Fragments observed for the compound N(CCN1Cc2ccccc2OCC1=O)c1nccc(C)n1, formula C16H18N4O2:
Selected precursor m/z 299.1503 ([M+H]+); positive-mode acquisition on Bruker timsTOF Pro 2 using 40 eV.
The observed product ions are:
# minor
121.0655 [C8H9O+],146.0624 [C9H8NO+]
# moderate
91.0553 [C7H7+],105.0344 [C7H5O+],136.0878 [C7H10N3+],147.0449 [C9H7O2+],160.0763 [C10H10NO+],162.0923 [C10H12NO+],172.0765 [C11H10NO+],173.0835 [C9H9N4+],175.0988 [C9H11N4+],188.0727 [C11H10NO2+],252.1143 [C15H14N3O+],281.1409 [C16H17N4O+]
# major
119.0503 [C8H7O+],190.0870 [C11H12NO2+]
CCS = 168.5
